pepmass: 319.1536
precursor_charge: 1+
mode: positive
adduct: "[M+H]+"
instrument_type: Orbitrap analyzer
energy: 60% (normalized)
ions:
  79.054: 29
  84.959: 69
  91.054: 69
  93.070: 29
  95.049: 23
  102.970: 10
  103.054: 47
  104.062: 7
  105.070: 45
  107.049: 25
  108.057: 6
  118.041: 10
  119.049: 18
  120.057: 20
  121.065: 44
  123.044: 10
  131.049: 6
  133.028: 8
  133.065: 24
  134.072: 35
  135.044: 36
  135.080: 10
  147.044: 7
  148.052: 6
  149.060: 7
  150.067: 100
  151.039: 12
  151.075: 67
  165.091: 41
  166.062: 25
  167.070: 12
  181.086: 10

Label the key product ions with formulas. 151.075 C9H11O2+; 150.067 C9H10O2+; 105.070 C8H9+; 103.054 C8H7+; 91.054 C7H7+. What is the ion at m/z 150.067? C9H10O2+. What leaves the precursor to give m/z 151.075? C9H12O3. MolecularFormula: C18H22O5. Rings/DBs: 8. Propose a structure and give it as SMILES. COc1ccc(CCc2cc(OC)c(O)c(OC)c2)cc1OC. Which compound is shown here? Chrysotoxine. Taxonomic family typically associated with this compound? Orchidaceae.
